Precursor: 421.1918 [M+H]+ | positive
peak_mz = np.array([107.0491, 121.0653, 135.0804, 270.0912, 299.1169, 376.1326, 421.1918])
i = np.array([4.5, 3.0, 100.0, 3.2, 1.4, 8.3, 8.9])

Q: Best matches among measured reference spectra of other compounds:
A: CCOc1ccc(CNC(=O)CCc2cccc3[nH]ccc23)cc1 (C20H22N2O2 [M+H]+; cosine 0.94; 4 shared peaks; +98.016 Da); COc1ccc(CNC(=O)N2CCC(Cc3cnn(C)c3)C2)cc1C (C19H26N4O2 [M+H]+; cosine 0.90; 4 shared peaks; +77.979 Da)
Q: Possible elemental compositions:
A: C15H31F3N4O2S2 (+1.1 ppm), C15H31F2N2O7P (+2.0 ppm), C20H28N4O4S (+3.3 ppm), C23H25ClN6 (+3.8 ppm); 73 CHNOPSFCl formulas within 5 ppm
Q: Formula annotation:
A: C20H28N4O4S
Q: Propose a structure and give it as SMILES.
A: CCOc1ccc(CNC(=O)C2CCN(S(=O)(=O)c3cn(CC)cn3)CC2)cc1
Q: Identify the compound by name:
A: N-[(4-ETHOXYPHENYL)METHYL]-1-[(1-ETHYL-1H-IMIDAZOL-4-YL)SULFONYL]PIPERIDINE-4-CARBOXAMIDE
Q: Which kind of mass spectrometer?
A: Orbitrap ID-X
Q: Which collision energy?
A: 20% (normalized)
